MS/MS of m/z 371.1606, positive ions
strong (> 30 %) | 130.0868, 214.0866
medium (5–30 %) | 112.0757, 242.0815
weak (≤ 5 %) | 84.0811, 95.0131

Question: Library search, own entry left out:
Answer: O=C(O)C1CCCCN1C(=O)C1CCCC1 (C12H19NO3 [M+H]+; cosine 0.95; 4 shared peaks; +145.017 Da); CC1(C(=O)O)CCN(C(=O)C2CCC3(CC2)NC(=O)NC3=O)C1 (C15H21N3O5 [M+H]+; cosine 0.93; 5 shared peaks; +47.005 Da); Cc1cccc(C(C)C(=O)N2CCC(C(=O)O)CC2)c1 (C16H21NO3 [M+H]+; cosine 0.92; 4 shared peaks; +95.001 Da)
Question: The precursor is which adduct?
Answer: [M+H]+
Question: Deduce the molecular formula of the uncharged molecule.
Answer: C20H22N2O5
Question: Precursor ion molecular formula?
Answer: C20H23N2O5+
Question: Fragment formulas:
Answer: 242.0815 C14H12NO3+, 214.0866 C13H12NO2+, 130.0868 C6H12NO2+, 112.0757 C6H10NO+
Question: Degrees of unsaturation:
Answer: 11
Question: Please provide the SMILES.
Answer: O=C(NC(Cc1ccccc1)C(=O)N1CCCC(C(=O)O)C1)c1ccco1
Question: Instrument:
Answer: Bruker timsTOF Pro 2
Question: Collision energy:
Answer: 20 eV
Question: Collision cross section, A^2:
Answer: 183.7
